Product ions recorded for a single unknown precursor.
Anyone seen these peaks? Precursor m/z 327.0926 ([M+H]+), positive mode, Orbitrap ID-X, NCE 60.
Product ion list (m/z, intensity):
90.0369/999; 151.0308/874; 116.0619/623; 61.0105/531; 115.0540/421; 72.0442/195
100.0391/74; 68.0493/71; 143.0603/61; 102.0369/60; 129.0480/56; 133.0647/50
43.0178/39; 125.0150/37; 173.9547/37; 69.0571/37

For [M+H]+ the neutral molecule weighs 327.0926 - 1.0073 = 326.0853.
40 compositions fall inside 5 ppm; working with C15H19ClN2O2S (-0.8 ppm; RDBE 7).
Annotated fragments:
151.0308 C9H8Cl+, loss of C6H12N2O2S
116.0619 C9H8+, loss of C6H12ClN2O2S
115.0540 C9H7+, loss of C6H13ClN2O2S
90.0369 C3H8NS+, loss of C12H12ClNO2
61.0105 C2H5S+, loss of C13H15ClN2O2
The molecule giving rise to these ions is CC(=O)NCC(=O)N1CCSC(c2ccccc2Cl)CC1 (C15H19ClN2O2S).
